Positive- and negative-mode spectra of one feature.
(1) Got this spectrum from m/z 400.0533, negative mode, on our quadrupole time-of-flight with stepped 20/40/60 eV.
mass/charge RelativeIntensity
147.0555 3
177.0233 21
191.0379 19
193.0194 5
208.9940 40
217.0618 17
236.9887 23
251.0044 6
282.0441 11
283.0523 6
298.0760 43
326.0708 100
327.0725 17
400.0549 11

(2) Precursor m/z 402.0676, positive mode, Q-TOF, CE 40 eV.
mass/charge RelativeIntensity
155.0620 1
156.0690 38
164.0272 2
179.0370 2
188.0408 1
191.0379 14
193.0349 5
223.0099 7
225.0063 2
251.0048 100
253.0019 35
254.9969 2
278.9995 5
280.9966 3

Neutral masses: 401.0606 from 400.0533 as [M-H]-, 401.0603 from 402.0676 as [M+H]+.
Which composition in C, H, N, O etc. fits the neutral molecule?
C19H16ClN3O3S
Which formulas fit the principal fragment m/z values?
from the [M-H]- precursor, 251.0044 C11H8ClN2OS-; 236.9887 C10H6ClN2OS-; 208.9940 C9H6ClN2S-; 177.0233 C9H6ClN2-
Write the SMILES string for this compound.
COc1cccc(NC(=O)CSc2nccn(-c3cccc(Cl)c3)c2=O)c1
